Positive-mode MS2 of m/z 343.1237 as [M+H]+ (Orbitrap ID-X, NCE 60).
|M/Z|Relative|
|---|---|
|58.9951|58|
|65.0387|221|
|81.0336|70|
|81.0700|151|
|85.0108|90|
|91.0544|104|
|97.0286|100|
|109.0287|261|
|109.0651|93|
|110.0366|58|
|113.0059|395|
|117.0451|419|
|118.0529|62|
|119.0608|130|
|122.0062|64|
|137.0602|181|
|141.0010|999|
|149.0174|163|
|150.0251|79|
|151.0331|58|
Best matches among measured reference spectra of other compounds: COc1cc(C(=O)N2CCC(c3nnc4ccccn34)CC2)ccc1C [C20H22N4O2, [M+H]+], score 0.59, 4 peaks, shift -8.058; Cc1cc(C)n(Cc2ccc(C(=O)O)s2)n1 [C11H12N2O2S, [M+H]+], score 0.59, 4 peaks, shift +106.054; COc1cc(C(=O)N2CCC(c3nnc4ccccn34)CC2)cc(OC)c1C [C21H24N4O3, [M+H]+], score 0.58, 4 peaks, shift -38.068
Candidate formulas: C12H13F3N8O (-0.1 ppm), C12H22O11 (+0.6 ppm), C17H18N4O2S (+4.0 ppm); 37 CHNOPSFCl formulas within 5 ppm
Write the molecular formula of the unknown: C17H18N4O2S
Give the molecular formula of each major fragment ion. 137.0602 C8H9O2+, 109.0287 C6H5O2+, 91.0544 C7H7+, 81.0700 C6H9+, 65.0387 C5H5+
Please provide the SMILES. CCOc1ccc(OCCSc2nnnn2-c2ccccc2)cc1
